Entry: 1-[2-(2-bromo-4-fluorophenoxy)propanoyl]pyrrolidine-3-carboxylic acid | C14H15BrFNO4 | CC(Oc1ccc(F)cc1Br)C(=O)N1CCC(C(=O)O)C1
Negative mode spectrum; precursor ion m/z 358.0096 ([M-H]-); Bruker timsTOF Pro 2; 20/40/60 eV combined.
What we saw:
mz = { 358.0087,188.9353,78.9187,114.0555 };
RelativeIntensity = { 1.000,0.853,0.415,0.058 };
Ion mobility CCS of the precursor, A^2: 181.4
